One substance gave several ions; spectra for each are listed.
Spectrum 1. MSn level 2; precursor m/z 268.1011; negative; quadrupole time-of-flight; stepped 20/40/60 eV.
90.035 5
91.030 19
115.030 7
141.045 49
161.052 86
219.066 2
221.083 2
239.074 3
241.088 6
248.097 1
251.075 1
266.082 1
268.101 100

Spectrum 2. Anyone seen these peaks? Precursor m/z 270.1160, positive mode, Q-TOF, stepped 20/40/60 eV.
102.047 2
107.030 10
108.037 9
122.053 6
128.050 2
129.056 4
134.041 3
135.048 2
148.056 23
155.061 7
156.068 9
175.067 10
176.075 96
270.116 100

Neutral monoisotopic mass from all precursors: 269.1084 from 268.1011 as [M-H]-; 269.1087 from 270.1160 as [M+H]+.
Question: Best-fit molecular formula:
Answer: C14H12FN5
Question: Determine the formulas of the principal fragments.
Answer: from the [M-H]- precursor, 161.052 C9H6FN2-; 141.045 C9H5N2-; 91.030 C5H3N2-
Question: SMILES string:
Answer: c1cc(CNc2cnccn2)cc(F)c1-n1ccnc1
